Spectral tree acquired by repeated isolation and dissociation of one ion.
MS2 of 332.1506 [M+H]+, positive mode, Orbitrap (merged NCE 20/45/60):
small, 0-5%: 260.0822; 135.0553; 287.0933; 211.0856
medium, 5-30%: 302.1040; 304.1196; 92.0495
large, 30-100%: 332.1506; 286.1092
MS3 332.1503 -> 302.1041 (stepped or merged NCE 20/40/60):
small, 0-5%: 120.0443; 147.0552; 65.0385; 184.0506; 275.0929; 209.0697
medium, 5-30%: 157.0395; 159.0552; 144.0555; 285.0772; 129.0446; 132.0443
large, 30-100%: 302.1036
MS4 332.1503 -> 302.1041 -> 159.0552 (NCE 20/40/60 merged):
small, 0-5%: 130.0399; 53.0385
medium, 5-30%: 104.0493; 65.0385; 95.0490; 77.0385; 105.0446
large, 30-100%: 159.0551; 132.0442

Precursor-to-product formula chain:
C19H18N5O+ -(C2H6)-> C17H12N5O+
Formula: C19H17N5O
Smiles: c1cccc(-n2ncc3c(Nc4ccccc4OCC)ncnc32)c1
